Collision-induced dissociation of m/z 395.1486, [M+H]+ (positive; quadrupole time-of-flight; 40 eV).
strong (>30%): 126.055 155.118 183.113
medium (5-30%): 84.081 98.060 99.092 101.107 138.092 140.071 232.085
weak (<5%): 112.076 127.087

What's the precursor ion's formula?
C18H24ClN4O4+
What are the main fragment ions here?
155.118 C8H15N2O+, 138.092 C8H12NO+, 127.087 C6H11N2O+, 112.076 C6H10NO+, 101.107 C5H13N2+, 99.092 C5H11N2+, 98.060 C5H8NO+, 84.081 C5H10N+
What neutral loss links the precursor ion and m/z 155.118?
C10H9ClN2O3
Which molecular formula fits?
C18H23ClN4O4
Rings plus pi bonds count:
9
Deduced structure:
c1c(-c2noc(CCC(=O)N3CCNC(C)C3)n2)cc(OC)c(OC)c1Cl
Compound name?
3-[3-(3-chloro-4,5-dimethoxyphenyl)-1,2,4-oxadiazol-5-yl]-1-(3-methylpiperazin-1-yl)propan-1-one
